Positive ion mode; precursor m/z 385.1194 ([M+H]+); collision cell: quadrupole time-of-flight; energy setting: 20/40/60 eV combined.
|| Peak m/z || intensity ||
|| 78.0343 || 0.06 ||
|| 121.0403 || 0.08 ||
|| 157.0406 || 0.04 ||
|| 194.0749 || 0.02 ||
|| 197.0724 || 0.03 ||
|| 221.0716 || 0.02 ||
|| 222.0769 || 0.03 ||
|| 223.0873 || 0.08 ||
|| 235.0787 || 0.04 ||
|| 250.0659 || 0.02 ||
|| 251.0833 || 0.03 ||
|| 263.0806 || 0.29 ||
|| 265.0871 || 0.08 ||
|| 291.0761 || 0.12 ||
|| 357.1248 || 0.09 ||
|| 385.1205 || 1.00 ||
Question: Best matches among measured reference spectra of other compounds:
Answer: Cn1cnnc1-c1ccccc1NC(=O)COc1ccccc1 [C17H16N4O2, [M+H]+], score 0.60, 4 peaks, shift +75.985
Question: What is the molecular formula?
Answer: C23H16N2O4
Question: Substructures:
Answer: lactam; phenol; benzene ring; pyridine
Question: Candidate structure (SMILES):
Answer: Cc1ccc2oc3c(c(=O)c2c1)C(c1cccc(O)c1)N(c1ccccn1)C3=O
